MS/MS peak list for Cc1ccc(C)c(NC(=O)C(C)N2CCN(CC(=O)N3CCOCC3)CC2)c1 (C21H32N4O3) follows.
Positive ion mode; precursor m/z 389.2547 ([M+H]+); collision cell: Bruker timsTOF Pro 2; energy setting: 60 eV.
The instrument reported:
70.0667 2 C4H8N+
82.0664 30 C5H8N+
83.0615 9 C4H7N2+
84.0819 6 C5H10N+
96.0819 5 C6H10N+
97.0770 39 C5H9N2+
98.0851 35 C5H10N2+
100.0764 13 C5H10NO+
110.0847 6 C6H10N2+
111.0922 6 C6H11N2+
112.1006 33 C6H12N2+
125.1084 100 C7H13N2+
134.0974 2 C9H12N+
148.1131 3 C10H14N+
171.1133 2 C8H15N2O2+
240.1713 5 C12H22N3O2+
CCS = 202.8
